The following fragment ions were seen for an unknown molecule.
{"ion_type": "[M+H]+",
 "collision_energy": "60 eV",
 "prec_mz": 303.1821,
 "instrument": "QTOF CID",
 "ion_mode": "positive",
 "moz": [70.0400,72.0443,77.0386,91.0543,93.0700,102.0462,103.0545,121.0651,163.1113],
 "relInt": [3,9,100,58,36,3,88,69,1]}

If [M+H]+ is correct, the neutral compound is 303.1821 - 1.0073 = 302.1748 Da.
Of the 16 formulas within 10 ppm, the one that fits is C16H22N4O2 (+1.8 ppm, RDBE 8).
Interpretation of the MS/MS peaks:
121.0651 C8H9O+, loss of C8H14N4O
103.0545 C8H7+, loss of C8H16N4O2
93.0700 C7H9+, loss of C9H14N4O2
91.0543 C7H7+, loss of C9H16N4O2; benzyl/tropylium
77.0386 C6H5+, loss of C10H18N4O2; phenyl
With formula C16H22N4O2, the structure that explains the spectrum is CC(C)Oc1cccc(C(C)NC(=O)CCn2cncn2)c1.
